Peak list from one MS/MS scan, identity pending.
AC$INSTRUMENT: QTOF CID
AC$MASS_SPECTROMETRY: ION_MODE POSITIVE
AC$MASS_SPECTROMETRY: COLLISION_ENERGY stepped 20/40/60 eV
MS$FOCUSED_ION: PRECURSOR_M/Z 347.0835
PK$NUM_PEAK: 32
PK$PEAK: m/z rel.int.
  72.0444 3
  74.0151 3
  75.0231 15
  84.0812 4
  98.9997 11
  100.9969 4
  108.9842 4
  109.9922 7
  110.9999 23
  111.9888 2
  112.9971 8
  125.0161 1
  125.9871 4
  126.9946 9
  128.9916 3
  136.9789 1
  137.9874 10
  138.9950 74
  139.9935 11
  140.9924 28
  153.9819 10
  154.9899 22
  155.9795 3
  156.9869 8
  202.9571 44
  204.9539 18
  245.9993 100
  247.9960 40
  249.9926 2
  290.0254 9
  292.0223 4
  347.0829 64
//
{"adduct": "[M+H]+", "formula": "C14H19ClN2O4S", "smiles": "S(=O)(=O)(c1ccc(Cl)c(C(=O)N2CCOC(C)C2)c1)N(C)C", "name": "4-chloro-N,N-dimethyl-3-(2-methylmorpholine-4-carbonyl)benzene-1-sulfonamide"}
